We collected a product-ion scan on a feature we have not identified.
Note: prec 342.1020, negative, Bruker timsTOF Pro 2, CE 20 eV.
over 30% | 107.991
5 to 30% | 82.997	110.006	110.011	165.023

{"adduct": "[M-H]-", "formula": "C16H17N5O2S", "groups": "amide, methoxy, benzene ring, thiophene", "smiles": "COc1ccccc1CCNC(=O)Cn1nnc(-c2cccs2)n1", "name": "N-[2-(2-methoxyphenyl)ethyl]-2-[5-(thiophen-2-yl)-2H-1,2,3,4-tetrazol-2-yl]acetamide"}
